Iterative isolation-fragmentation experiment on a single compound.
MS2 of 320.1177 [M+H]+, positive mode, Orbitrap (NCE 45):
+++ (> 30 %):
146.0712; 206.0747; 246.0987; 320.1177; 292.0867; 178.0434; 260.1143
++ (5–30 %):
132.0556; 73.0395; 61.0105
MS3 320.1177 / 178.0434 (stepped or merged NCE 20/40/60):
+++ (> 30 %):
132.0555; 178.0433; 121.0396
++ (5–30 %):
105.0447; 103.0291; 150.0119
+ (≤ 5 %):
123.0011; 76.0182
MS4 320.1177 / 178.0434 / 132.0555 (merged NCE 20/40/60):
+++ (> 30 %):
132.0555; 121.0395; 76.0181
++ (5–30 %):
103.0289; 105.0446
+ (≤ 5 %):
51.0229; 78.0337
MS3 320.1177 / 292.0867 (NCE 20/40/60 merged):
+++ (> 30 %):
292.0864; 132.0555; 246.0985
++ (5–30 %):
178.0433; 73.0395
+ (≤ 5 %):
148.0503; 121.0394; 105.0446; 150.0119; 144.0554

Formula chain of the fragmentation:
C14H18N5O2S+, minus C2H4 gives C12H14N5O2S+
Which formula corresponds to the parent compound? C14H17N5O2S. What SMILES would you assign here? n1c(-c2ccc(N3CCSCC3)nc2)noc1CNC(C)=O. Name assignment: N-({3-[6-(THIOMORPHOLIN-4-YL)PYRIDIN-3-YL]-1,2,4-OXADIAZOL-5-YL}METHYL)ACETAMIDE.
